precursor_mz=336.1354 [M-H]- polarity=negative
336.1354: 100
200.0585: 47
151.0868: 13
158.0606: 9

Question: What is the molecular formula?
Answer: C19H19N3O3
Question: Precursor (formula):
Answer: C19H18N3O3-
Question: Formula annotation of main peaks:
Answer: 200.0585 C11H8N2O2-, 158.0606 C10H8NO-, 151.0868 C8H11N2O-
Question: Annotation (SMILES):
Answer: CCC(=NNC(=O)c1c(-c2ccccc2)noc1C)c1ccc(C)o1
Question: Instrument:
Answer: Orbitrap ID-X
Question: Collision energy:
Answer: NCE 20
